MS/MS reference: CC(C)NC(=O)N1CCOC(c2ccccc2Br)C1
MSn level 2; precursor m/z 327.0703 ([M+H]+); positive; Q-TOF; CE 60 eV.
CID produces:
m/z | 130.066 | 118.066 | 119.073 | 168.965 | 144.081 | 103.055 | 91.055 | 104.063 | 117.058 | 115.055 | 102.047 | 117.070
Int. | 100 | 56 | 35 | 28 | 25 | 20 | 19 | 16 | 14 | 12 | 12 | 10
